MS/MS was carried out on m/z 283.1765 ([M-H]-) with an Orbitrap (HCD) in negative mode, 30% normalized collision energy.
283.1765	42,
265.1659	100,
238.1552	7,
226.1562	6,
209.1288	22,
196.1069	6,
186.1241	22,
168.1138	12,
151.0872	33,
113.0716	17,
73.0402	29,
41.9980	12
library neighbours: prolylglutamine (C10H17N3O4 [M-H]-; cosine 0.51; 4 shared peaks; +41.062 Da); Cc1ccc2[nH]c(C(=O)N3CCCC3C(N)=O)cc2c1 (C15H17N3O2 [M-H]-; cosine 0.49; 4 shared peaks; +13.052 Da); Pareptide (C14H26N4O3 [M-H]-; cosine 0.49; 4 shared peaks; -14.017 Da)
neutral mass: 284.1848
candidate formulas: C8H25ClN8O (-0.7 ppm), C11H26F2N4S (-3.0 ppm), C13H24N4O3 (-3.7 ppm); 5 CHNOPSFCl formulas within 5 ppm
formula: C13H24N4O3
fragments: 265.1659 C13H21N4O2-, 209.1288 C11H17N2O2-, 186.1241 C8H16N3O2-, 168.1138 C8H14N3O-, 151.0872 C8H11N2O-, 113.0716 C5H9N2O-, 73.0402 C2H5N2O-, 41.9980 CNO-
neutral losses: H2O (water) to 265.1659
name: Melanostatin
smiles: CC(C)CC(NC(=O)C1CCCN1)C(=O)NCC(N)=O
reported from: Streptomyces clavifer
